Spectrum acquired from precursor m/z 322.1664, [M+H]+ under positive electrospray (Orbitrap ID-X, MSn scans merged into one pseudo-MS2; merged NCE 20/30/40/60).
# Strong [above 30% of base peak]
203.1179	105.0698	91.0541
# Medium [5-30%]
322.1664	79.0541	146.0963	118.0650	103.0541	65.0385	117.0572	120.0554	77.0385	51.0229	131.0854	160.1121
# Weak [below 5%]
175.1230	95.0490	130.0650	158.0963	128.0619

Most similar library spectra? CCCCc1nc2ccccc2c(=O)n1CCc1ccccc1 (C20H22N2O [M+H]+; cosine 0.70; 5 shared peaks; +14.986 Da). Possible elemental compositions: C18H19N5O (+0.5 ppm), C10H20F5N5O (+1.0 ppm), C16H24N3O2P (-4.6 ppm); 13 CHNOPSFCl formulas within 5 ppm. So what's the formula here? C18H19N5O. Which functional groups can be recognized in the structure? amide; benzene ring. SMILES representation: CCC(Cc1ccccc1)=NNC(=O)Cn1nc2ccccc2n1.
